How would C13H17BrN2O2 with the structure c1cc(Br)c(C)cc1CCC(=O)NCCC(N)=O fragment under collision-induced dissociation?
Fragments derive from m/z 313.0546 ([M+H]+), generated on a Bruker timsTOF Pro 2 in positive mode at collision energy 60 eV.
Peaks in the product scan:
72.0445	182	C3H6NO+
77.0387	148	C6H5+
78.0461	120
89.0710	52	C3H9N2O+
91.0553	139	C7H7+
103.0554	400	C8H7+
104.0624	412	C8H8+
115.0550	194	C9H7+
117.0706	798	C9H9+
118.0780	999	C9H10+
131.0502	47
146.0716	38	C10H10O+
182.9809	975	C8H8Br+
196.9990	23	C9H10Br+
198.9958	88
